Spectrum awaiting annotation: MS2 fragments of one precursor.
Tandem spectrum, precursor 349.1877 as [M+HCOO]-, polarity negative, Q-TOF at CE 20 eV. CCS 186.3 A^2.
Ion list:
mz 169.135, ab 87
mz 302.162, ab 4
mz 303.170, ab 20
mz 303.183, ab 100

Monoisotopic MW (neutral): 304.1899
Suggest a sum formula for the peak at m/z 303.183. C16H23N4O2-
Neutral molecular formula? C16H24N4O2
SMILES: CCCNC(=O)C1CCCN(C(=O)NCc2ccccn2)C1
